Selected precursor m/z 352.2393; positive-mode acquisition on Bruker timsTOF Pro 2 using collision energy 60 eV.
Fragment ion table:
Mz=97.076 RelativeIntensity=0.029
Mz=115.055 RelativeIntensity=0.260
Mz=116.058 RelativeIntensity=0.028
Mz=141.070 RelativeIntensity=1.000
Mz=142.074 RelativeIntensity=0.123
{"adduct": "[M+H]+", "neutral_mass": "351.2311", "precursor_ion": "C22H30N3O+", "formula": "C22H29N3O", "groups": "amide; tertiary amine; benzene ring; piperazine", "smiles": "O=C(CN1CCN(Cc2cccc3ccccc23)CC1)NC1CCCC1", "name": "N-cyclopentyl-2-{4-[(naphthalen-1-yl)methyl]piperazin-1-yl}acetamide"}
